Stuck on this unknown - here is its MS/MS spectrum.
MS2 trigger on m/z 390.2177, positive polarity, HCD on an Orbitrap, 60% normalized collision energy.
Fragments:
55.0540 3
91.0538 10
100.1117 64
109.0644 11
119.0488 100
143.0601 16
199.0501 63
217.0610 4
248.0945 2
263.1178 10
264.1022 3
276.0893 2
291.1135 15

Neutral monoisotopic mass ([M+H]+): 390.2177 - 1.0073 = 389.2104 Da
A 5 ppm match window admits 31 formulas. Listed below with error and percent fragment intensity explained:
C24H27N3O2 +0.2 ppm, 99%
C16H29ClFN7O -0.5 ppm, 92%
C14H25F2N9O2 +1.3 ppm, 71%
C21H28FN3O3 -2.7 ppm, 94%
C14H28FN9OS -4.5 ppm, 84%
Best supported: C24H27N3O2, mass error +0.2 ppm, RDBE 13.
Given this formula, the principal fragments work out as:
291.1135 C18H15N2O2+, loss of C6H13N
199.0501 C11H7N2O2+, loss of C13H21N
143.0601 C9H7N2+, loss of C15H21NO2
119.0488 C8H7O+, loss of C16H21N3O
100.1117 C6H14N+, loss of C18H14N2O2
So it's Cc1cccc(C(=O)Nc2c(C(=O)N3CCC(C)CC3)[nH]c3ccc(C)cc23)c1, which fits C24H27N3O2.
